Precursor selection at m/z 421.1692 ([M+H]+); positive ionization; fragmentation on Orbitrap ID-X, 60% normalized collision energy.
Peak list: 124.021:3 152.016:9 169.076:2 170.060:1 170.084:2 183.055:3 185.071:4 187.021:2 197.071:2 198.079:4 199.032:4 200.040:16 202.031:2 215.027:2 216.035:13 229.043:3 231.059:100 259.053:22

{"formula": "C23H24N4O2S", "smiles": "COc1ccccc1-c1ccc(SCC(=O)N2CCN(c3ccccc3)CC2)nn1"}
